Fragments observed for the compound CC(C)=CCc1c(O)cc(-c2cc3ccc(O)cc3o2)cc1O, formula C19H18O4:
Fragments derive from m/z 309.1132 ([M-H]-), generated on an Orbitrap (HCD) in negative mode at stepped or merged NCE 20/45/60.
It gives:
LARGE [30-100%]	309.1132 [C19H17O4-]
MEDIUM [5-30%]	109.0652	226.0625 [C14H10O3-]	253.0496 [C15H9O4-]	254.0576 [C15H10O4-]
SMALL [0-5%]	199.0392	225.0547 [C14H9O3-]	265.0496
